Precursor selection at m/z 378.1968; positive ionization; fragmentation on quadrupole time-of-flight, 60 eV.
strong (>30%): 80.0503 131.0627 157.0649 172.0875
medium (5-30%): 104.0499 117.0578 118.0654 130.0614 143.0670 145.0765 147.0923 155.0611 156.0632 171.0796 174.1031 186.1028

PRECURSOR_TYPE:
[M+H]+
MONOISOTOPIC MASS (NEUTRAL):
377.1885
Determine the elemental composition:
C18H27N5O2S
Write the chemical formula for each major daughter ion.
186.1028 C11H12N3+; 174.1031 C10H12N3+; 172.0875 C10H10N3+; 155.0611 C10H7N2+; 147.0923 C9H11N2+; 145.0765 C9H9N2+; 131.0627 C5H11N2S+; 80.0503 C5H6N+
Substructures:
tertiary amine, sulfonamide, pyridine, piperidine, pyrazole
Structural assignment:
CCN(C1CCN(Cc2cn(C)nc2-c2ccncc2)CC1)S(C)(=O)=O
